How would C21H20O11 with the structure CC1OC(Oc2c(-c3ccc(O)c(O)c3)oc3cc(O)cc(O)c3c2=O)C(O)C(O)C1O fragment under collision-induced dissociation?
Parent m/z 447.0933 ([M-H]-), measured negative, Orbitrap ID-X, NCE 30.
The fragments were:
447.0915 10 C21H19O11-
301.0337 100 C15H9O7-
300.0258 98 C15H8O7-
285.0390 3 C15H9O6-
284.0312 3 C15H8O6-
178.9982 3
151.0035 2 C7H3O4-
